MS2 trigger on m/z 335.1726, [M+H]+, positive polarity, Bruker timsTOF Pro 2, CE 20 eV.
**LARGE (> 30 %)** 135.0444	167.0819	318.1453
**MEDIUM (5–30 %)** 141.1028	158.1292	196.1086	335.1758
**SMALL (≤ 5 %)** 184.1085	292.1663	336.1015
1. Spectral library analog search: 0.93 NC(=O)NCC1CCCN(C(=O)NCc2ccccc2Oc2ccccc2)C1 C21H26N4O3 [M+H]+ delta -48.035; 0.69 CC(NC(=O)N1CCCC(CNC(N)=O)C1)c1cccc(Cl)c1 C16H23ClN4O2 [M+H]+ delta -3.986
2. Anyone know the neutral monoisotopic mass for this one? 334.1641
3. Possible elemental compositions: C16H22N4O4 (+3.6 ppm), C13H26ClF3N2O2 (+5.5 ppm), C15H25F2N2O2P (+9.4 ppm), C15H27ClF4O (-10.0 ppm); 36 CHNOPSFCl formulas within 10 ppm
4. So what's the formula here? C16H22N4O4
5. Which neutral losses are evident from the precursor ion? H3N (ammonia) to 318.1453
6. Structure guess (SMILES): NC(=O)NCC1CCCN(C(=O)NCc2ccc3c(c2)OCO3)C1
